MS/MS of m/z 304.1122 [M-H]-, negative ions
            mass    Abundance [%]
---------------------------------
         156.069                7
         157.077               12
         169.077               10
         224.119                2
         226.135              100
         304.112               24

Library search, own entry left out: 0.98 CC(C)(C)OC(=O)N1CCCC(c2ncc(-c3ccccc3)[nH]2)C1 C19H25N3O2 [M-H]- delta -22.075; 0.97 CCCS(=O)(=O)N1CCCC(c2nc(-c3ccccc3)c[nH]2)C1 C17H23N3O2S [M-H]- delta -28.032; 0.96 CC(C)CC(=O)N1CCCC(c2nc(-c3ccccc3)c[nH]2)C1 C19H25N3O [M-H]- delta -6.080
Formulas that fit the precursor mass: C15H19N3O2S (-1.1 ppm), C10H22F2NO5P (-2.9 ppm), C18H15N3O2 (+10.0 ppm); 41 CHNOPSFCl formulas within 10 ppm
Write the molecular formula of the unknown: C15H19N3O2S
Main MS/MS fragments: 226.135 C14H16N3-, 169.077 C11H9N2-, 157.077 C10H9N2-
Which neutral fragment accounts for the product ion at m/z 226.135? CH2O2S
Predicted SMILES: c1ccc(-c2c[nH]c(C3CCCN(S(C)(=O)=O)C3)n2)cc1
Instrument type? Bruker timsTOF Pro 2
CE: 20/40/60 eV combined
CCS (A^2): 184.1
